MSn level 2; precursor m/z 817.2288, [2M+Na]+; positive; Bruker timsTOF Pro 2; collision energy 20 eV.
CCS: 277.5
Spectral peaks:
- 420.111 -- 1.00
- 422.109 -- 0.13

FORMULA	C21H20ClN3O3
